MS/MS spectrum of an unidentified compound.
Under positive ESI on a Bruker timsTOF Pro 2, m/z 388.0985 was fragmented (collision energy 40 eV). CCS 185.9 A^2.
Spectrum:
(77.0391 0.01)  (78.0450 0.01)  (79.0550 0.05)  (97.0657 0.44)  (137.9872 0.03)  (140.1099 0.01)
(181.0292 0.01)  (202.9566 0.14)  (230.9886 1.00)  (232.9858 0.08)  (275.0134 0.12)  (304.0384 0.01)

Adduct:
[M+H]+
So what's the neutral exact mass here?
387.0907
Formula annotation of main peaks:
230.9886 C9H8ClO3S+, 202.9566 C7H4ClO3S+, 97.0657 C6H9O+
Which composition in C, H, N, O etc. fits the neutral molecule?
C17H22ClNO5S
Rings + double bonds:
7
Identify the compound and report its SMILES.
CCS(=O)(=O)c1ccc(Cl)c(C(=O)N2CCOC3(CCCOC3)C2)c1
